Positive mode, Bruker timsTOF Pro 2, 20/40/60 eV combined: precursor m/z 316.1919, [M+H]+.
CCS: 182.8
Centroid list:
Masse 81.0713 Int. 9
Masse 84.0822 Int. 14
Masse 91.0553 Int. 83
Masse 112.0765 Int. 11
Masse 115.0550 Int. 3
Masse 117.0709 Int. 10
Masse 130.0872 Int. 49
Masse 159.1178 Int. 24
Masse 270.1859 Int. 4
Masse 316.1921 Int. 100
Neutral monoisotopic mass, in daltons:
315.1834
Elemental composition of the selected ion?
C19H26NO3+
m/z 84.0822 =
C5H10N+
Formula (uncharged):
C19H25NO3
Any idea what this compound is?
3-methyl-1-(4-phenylcyclohexanecarbonyl)pyrrolidine-3-carboxylic acid
Translate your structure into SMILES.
CC1(C(=O)O)CCN(C(=O)C2CCC(c3ccccc3)CC2)C1
